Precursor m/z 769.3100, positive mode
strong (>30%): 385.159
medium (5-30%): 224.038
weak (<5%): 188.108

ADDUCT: [2M+H]+
NEUTRAL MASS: 384.1508
FORMULA: C21H24N2O3S
SMILES: CCc1cccc2c1N(C(=O)c1ccc(N3CCCS3(=O)=O)cc1)CCC2
NAME: 2-[4-(8-ethyl-1,2,3,4-tetrahydroquinoline-1-carbonyl)phenyl]-1lambda6,2-thiazolidine-1,1-dione
INSTRUMENT: Bruker timsTOF Pro 2
COLLISION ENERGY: 20/40/60 eV combined
CCS: 268.5
